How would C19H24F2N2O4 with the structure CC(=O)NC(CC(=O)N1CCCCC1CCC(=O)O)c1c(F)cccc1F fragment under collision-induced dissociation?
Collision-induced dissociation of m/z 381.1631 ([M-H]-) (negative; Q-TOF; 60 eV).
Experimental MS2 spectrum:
# above 30% of base peak
93.014	113.020	156.103
# 5-30%
110.097	135.025	136.077	162.036
# below 5%
125.041	138.091	157.052	160.057	181.054	184.040	202.064	256.117	256.138
Ion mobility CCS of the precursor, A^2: 195.0
